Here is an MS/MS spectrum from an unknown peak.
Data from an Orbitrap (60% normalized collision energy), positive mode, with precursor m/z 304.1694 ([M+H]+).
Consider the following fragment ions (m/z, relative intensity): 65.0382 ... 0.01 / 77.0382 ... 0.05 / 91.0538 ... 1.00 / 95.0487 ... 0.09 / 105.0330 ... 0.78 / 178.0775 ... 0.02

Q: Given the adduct [M+H]+, what is the neutral mass? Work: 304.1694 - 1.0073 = 303.1621 Da.
For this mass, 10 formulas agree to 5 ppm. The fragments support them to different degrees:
C21H21NO -0.6 ppm, 100%
C11H19F2N7O +0.7 ppm, 99%
C13H25N3O3S +1.5 ppm, 60%
C18H22FNO2 -4.4 ppm, 99%
C14H18FN7 +4.5 ppm, 55%
The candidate C21H21NO wins on explained fragment intensity; error -0.6 ppm, RDBE 12.
Can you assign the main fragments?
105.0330 C7H5O+, loss of C14H17N
91.0538 C7H7+, loss of C14H15NO; benzyl/tropylium
77.0382 C6H5+, loss of C15H17NO; phenyl
Fragment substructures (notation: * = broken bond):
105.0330 *C(O)c1ccccc1
91.0538 *Cc1ccccc1
Confirmed: OC(c1ccccc1)C(NCc1ccccc1)c1ccccc1 (C21H21NO).
Because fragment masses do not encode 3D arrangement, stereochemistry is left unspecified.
